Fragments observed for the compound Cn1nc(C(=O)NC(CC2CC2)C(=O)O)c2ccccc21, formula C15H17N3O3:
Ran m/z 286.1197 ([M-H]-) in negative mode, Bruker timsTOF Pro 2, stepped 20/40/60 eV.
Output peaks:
LARGE, >30%: 286.120 [C15H16N3O3-] 131.061 [C8H7N2-]. MEDIUM, 5-30%: 242.131 [C14H16N3O-] 187.076 161.072 [C9H9N2O-] 102.034 [C7H4N-]. SMALL, <5%: 117.045 [C7H5N2-].
CCS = 260.2
